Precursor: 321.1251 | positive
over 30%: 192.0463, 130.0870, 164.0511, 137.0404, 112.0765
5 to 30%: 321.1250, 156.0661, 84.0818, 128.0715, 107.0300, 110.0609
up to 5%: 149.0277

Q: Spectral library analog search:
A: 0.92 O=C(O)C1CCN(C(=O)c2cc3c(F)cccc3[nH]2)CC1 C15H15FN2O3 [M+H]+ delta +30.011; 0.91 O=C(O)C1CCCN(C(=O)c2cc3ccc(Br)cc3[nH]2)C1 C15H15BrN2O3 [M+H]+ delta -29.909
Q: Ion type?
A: [M+H]+
Q: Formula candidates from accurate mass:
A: C16H17FN2O4 (+1.8 ppm), C10H21N6O2PS (-1.9 ppm), C13H24ClF3OS (-3.2 ppm), C10H18FN6O3P (+5.1 ppm), C16H20ClF3O (+7.3 ppm); 57 CHNOPSFCl formulas within 10 ppm
Q: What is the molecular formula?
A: C16H17FN2O4
Q: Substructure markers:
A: 84.0818 = tetrahydropyridinium (piperidine type)
Q: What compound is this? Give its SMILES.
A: COc1ccc(F)c2[nH]c(C(=O)N3CCC(C(=O)O)CC3)cc12
Q: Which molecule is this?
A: 1-(7-fluoro-4-methoxy-1H-indole-2-carbonyl)piperidine-4-carboxylic acid
Q: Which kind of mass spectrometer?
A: Bruker timsTOF Pro 2
Q: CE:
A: 20/40/60 eV combined
Q: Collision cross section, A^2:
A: 175.5
